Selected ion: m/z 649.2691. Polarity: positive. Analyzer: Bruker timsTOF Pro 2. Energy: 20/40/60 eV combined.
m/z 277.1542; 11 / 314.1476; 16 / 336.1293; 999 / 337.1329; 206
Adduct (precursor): [2M+Na]+. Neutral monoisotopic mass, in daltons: 313.1402. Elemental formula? C15H18F3N3O. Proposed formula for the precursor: C30H36F6N6NaO2+. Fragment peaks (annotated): 336.1293 C15H18F3N3NaO+.
